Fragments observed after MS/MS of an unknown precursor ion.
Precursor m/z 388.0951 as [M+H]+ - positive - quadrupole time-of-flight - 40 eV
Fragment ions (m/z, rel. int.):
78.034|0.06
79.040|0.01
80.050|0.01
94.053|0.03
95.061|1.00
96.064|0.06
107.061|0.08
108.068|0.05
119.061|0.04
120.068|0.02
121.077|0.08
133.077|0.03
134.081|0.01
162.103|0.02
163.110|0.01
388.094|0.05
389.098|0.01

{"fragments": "108.068 C6H8N2+; 95.061 C5H7N2+; 78.034 C5H4N+", "formula": "C16H16F3N3O3S", "groups": "aniline nitrogen, sulfonamide, benzene ring, pyridine, piperazine, trifluoromethyl", "smiles": "O=S(=O)(c1ccccc1OC(F)(F)F)N1CCN(c2ccccn2)CC1"}
